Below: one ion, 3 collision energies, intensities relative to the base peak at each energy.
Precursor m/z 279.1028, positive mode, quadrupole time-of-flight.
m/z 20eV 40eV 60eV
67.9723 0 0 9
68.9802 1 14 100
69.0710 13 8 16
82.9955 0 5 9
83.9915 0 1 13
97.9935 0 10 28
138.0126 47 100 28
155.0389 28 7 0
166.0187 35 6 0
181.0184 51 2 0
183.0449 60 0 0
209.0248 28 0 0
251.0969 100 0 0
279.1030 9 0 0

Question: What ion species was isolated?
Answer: [M+H]+
Question: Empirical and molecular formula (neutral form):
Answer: C11H14N6OS
Question: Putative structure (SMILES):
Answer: C1CC1C(C)C(=O)NCc1nc(-c2nn[nH]n2)cs1
Question: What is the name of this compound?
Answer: 2-cyclopropyl-N-{[4-(2H-1,2,3,4-tetrazol-5-yl)-1,3-thiazol-2-yl]methyl}propanamide
